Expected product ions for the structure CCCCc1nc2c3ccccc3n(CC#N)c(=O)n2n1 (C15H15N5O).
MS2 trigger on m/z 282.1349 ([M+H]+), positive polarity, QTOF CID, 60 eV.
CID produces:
Product m/z, rel. int.
76.0308, 25
103.0421, 100
116.0501, 11
117.0453, 17
118.0529, 18
131.0366, 11
132.0569, 13
143.0609, 11
145.0404, 42
159.0438, 13
200.0704, 20
213.0778, 45
CCS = 169.6
